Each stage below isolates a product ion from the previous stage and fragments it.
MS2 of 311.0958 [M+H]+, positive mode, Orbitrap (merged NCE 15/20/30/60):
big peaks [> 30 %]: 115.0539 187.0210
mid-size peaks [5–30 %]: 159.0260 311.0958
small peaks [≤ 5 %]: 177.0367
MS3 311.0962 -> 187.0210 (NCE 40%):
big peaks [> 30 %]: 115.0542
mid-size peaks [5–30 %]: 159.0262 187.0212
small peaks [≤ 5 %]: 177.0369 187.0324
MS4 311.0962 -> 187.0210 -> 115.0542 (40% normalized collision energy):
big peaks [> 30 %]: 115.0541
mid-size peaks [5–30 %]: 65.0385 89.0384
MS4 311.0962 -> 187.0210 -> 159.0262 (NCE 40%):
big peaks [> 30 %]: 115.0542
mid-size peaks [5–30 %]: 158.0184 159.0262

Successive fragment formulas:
C16H15N4OS+ -(C5H8N4)-> C11H7OS+ -(CO)-> C10H7S+
Formula	C16H14N4OS
Smiles	O=C(c1ccc(-c2ccsc2)cc1)N1CC(n2nccn2)C1
